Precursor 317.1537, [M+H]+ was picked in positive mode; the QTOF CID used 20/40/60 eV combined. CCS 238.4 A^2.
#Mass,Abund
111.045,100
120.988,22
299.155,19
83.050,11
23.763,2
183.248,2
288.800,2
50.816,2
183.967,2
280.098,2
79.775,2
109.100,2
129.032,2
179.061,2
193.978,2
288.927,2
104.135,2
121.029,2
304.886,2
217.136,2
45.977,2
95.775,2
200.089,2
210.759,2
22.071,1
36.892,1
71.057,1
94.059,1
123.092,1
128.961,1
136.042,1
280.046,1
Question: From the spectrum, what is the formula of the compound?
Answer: C14H24N2O4S
Question: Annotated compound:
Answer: (5-{[(3-ethyl-1-methanesulfonylpiperidin-4-yl)amino]methyl}furan-2-yl)methanol
Question: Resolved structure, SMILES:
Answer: CCC1CN(S(C)(=O)=O)CCC1NCc1ccc(CO)o1
